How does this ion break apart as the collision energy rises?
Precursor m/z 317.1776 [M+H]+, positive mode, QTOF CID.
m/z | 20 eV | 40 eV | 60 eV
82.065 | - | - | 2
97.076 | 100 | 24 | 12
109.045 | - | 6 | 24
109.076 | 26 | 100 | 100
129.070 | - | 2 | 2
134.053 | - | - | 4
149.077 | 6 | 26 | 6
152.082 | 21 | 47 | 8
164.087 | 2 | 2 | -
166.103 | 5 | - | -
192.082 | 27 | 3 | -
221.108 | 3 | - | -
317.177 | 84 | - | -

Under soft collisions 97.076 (C5H9N2+) leads; under hard collisions 109.076 (C6H9N2+) leads.
Q: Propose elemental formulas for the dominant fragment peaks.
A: 192.082 C11H11FNO+, 152.082 C7H10N3O+, 149.077 C10H10F+, 109.076 C6H9N2+, 109.045 C7H6F+, 97.076 C5H9N2+
Q: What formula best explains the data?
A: C17H21FN4O
Q: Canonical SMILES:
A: Cc1c(CNC(=O)N2CCCC2c2ccc(F)cc2)cnn1C
